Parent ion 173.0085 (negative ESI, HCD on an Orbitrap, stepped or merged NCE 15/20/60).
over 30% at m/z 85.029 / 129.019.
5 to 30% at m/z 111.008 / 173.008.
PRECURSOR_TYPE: [M-H]-. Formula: C6H6O6. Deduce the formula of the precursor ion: C6H5O6-. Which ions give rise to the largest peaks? 129.019 C5H5O4-; 111.008 C5H3O3-; 85.029 C4H5O2-. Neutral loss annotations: CO2 (carbon dioxide) to 129.019. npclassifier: Fatty acids / Fatty Acids and Conjugates. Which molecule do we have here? cis-Aconitic acid. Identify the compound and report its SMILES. O=C(O)C=C(CC(=O)O)C(=O)O. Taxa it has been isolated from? Oryza sativa, Homo sapiens, Aconitum japonicum and 1 more.
